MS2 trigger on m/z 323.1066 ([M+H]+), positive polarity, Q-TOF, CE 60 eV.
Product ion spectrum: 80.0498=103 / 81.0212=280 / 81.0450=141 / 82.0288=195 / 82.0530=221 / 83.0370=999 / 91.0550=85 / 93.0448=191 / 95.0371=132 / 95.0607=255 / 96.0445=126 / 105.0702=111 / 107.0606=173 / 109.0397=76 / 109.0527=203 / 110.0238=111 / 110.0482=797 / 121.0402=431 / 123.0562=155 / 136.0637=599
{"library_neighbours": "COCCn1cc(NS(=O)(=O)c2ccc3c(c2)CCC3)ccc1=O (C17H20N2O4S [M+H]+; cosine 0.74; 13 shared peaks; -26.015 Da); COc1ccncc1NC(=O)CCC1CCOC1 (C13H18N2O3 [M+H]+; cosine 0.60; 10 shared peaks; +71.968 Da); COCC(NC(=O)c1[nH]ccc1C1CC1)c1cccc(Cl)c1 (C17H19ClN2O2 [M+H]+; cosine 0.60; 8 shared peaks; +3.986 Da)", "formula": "C15H18N2O4S", "precursor_ion": "C15H19N2O4S+", "smiles": "Cc1ccc(S(=O)(=O)Nc2ccc(=O)n(CCO)c2)cc1C"}
